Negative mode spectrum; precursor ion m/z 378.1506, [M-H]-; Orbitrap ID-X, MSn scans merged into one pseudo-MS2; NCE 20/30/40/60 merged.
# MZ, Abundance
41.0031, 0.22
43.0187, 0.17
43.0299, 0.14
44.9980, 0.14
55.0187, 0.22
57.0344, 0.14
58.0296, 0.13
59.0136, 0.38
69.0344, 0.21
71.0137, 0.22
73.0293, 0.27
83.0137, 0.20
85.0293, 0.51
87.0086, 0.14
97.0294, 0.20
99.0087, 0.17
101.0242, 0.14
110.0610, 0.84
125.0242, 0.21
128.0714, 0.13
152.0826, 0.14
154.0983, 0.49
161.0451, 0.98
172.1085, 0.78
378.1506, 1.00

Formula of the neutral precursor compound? C14H25N3O9. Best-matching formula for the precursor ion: C14H24N3O9-. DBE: 4. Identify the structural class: Organooxygen compounds / Carbohydrates and carbohydrate conjugates. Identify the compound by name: Kasuminl. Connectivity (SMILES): CC1OC(OC2C(O)C(O)C(O)C(O)C2O)C(N)CC1N=C(N)C(=O)O.
